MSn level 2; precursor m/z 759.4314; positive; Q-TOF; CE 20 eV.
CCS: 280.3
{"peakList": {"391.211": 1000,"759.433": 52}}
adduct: [2M+Na]+
neutral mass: 368.2212
formula: C21H28N4O2
fragments: 391.211 C21H28N4NaO2+
